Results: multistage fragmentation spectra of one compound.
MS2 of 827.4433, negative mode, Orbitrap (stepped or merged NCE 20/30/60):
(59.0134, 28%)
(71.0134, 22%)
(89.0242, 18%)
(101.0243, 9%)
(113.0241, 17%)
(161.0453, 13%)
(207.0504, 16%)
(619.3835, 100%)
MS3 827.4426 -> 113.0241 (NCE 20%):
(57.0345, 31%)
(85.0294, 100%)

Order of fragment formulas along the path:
C42H67O16- -(C37H62O13)-> C5H5O3-
ADDUCT: [M+HCOO]-
FORMULA: C41H66O14
NP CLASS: Terpenoids; Triterpenoids
SMILES: CC1(C)CCC2(C(=O)OC3OC(CO)C(O)C(O)C3O)CCC3(C)C(=CCC4C5(C)CC(O)C(OC6OCC(O)C(O)C6O)C(C)(CO)C5CCC43C)C2C1
NAME: 3-Ara-28-Glc-Bayogenin
MAIN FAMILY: Fabaceae
